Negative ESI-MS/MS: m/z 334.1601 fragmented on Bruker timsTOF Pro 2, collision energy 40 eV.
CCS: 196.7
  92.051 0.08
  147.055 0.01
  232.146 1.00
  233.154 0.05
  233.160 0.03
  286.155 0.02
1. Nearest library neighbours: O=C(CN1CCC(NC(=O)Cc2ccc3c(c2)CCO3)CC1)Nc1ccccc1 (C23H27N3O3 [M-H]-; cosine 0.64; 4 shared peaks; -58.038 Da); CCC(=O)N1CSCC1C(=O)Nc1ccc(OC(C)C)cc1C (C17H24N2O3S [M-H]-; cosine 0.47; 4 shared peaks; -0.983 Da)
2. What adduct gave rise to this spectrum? [M-H]-
3. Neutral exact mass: 335.1667
4. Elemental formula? C17H25N3O2S
5. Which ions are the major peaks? 232.146 C13H18N3O-; 92.051 C6H6N-
6. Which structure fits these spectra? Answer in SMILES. CSC(C)C(=O)Nc1ccc(C(=O)NCCN2CCCC2)cc1
